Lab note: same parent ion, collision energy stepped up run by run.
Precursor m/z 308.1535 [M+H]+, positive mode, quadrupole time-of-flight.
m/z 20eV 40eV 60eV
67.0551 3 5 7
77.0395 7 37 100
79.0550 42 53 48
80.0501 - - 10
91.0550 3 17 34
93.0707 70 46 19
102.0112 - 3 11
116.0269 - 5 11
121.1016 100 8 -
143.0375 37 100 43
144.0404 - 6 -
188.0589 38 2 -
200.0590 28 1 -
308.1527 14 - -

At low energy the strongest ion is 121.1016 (C9H13+), but at high energy 77.0395 (C6H5+) outgrows it.
{"fragments": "200.0590 C8H11ClN3O+, 188.0589 C7H11ClN3O+, 143.0375 C6H8ClN2+, 121.1016 C9H13+, 93.0707 C7H9+, 91.0550 C7H7+, 80.0501 C5H6N+, 79.0550 C6H7+", "formula": "C16H22ClN3O", "name": "2-(4-chloro-3,5-dimethyl-1H-pyrazol-1-yl)-1-{1-cyclopropyl-2-azaspiro[3.3]heptan-2-yl}ethan-1-one", "smiles": "C(=O)(Cn1nc(C)c(Cl)c1C)N1CC2(CCC2)C1C1CC1"}
